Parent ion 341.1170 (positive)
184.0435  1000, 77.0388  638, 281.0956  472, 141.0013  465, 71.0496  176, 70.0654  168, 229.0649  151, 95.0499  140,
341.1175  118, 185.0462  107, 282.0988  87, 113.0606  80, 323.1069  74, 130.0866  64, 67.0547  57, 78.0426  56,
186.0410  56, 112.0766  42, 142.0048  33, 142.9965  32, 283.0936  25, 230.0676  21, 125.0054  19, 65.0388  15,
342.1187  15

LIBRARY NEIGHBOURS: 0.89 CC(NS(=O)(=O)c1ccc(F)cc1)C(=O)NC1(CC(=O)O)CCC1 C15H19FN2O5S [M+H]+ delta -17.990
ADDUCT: [M+H]+
FORMULA: C15H20N2O5S
PRECURSOR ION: C15H21N2O5S+
FRAGMENTS: 281.0956 C13H17N2O3S+, 184.0435 C8H10NO2S+, 141.0013 C6H5O2S+, 77.0388 C6H5+, 71.0496 C4H7O+
DIAGNOSTIC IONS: 77.0388 = phenyl
SMILES: CC(NS(=O)(=O)c1ccccc1)C(=O)NC(CC(=O)O)C1CC1
INSTRUMENT: Bruker timsTOF Pro 2
COLLISION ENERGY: 20/40/60 eV combined
CCS: 176.0
